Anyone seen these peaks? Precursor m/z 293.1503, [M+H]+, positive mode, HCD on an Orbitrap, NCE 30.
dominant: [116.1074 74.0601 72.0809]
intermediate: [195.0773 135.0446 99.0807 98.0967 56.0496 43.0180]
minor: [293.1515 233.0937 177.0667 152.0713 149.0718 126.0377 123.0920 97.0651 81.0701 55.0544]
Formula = C15H20N2O4
Smiles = CC1CC(NC(=O)NCc2cccc(C(=O)O)c2)C(C)O1
